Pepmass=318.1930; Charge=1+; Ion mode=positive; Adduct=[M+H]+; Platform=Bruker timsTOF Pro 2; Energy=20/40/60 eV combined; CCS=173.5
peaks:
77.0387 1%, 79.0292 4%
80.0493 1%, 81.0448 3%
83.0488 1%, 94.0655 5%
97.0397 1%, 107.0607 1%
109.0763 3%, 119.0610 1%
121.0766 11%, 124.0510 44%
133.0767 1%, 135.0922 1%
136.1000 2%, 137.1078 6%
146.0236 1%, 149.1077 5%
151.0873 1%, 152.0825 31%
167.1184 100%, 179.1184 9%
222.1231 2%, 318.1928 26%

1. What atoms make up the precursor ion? C16H24N5O2+
2. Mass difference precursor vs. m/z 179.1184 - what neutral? C6H9N3O
3. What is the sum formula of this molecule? C16H23N5O2
4. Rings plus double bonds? 8
5. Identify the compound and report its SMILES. CCOc1cc(NCC2CCOC2c2ccnn2CC)ncn1
